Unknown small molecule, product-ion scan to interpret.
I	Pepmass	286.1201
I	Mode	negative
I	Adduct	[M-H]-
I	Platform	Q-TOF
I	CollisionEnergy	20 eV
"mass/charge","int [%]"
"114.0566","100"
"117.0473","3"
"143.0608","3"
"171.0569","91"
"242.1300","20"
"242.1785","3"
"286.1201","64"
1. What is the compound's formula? C15H17N3O3
2. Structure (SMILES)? O=C(O)C1CCCN1C(=O)CCc1nc2ccccc2[nH]1
